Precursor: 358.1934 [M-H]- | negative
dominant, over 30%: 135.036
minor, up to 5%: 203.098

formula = C20H26FN3O2
smiles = C(#N)c1ccc(N2CCC(C(=O)NCC3CCCC3OC)CC2)c(F)c1
instrument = Orbitrap ID-X
collision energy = NCE 30
